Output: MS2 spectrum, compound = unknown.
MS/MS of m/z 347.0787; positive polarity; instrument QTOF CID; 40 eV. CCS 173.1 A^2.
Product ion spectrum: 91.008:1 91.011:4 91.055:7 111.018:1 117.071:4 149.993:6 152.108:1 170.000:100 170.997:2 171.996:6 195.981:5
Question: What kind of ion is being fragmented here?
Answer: [M+H]+
Question: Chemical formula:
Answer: C13H13F3N4O2S
Question: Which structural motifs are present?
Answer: alcohol; urea; benzene ring; trifluoromethyl
Question: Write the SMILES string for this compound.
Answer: O=C(Nc1nnc(C(F)(F)F)s1)NC(CO)Cc1ccccc1
Question: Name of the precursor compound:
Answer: 1-[(2S)-1-hydroxy-3-phenylpropan-2-yl]-3-[5-(trifluoromethyl)-1,3,4-thiadiazol-2-yl]urea
